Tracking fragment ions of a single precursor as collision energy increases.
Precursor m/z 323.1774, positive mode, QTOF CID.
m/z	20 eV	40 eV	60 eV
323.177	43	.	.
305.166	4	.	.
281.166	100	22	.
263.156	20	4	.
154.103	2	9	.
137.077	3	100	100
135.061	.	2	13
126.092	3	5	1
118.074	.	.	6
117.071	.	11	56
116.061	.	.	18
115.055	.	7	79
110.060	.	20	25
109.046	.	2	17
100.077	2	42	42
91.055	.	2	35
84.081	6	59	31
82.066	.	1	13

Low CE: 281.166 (C15H22FN2O2+) most intense. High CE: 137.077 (C9H10F+) most intense.
- Adduct: [M+H]+
- Major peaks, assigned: 281.166 C15H22FN2O2+; 263.156 C15H20FN2O+; 137.077 C9H10F+; 135.061 C9H8F+; 110.060 C6H8NO+; 109.046 C7H6F+; 100.077 C5H10NO+; 84.081 C5H10N+
- Formula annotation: C17H23FN2O3
- Which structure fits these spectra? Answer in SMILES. CC(=O)N1CCCC(O)(C(=O)NCCc2ccc(F)cc2C)C1
